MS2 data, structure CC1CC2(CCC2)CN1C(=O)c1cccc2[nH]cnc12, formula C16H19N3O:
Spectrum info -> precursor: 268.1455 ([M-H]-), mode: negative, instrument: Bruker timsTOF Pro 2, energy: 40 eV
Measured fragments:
[115.030:28] C7H3N2- | [116.038:321] C7H4N2- | [117.045:503] C7H5N2- | [160.052:39] C8H6N3O- | [213.102:20] C13H13N2O- | [222.105:62] C14H12N3- | [240.114:999] C14H14N3O- | [268.145:193] C16H18N3O-
